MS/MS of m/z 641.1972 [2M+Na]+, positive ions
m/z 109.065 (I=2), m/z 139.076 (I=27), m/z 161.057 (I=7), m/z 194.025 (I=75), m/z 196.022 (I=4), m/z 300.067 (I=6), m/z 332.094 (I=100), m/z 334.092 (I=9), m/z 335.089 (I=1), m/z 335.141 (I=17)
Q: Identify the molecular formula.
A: C15H19NO4S
Q: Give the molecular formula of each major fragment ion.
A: 332.094 C15H19NNaO4S+; 300.067 C14H15NNaO3S+; 194.025 C7H9NNaO2S+; 161.057 C8H10NaO2+; 139.076 C8H11O2+
Q: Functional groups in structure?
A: methoxy, sulfonamide, benzene ring, furan
Q: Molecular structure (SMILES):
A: S(=O)(=O)(NC(COC)c1ccc(C)o1)c1ccc(C)cc1
Q: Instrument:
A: Bruker timsTOF Pro 2
Q: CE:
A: 40 eV
Q: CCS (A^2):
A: 246.6
